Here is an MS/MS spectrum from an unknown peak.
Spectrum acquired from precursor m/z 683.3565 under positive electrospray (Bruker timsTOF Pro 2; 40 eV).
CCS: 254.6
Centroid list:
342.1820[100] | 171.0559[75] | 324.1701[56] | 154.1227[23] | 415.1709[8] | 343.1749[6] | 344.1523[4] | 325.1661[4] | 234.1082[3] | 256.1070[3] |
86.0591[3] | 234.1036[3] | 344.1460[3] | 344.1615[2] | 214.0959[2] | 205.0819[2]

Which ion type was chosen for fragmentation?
[2M+H]+
Suggest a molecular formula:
C19H23N3O3
Connectivity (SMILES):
C(=O)(c1ccc(-n2cccn2)cc1)N1CCOCC1C1CCCC1O
